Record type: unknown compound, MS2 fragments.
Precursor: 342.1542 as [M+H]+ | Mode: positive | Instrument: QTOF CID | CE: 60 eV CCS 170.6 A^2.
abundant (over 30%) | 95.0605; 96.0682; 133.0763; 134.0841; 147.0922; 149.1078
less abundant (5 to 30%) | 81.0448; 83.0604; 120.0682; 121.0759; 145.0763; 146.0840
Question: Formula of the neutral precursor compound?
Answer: C15H18F3N5O
Question: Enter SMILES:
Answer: n1c(C(F)(F)F)ccnc1NC(c1nccn1C)C1CCOCC1
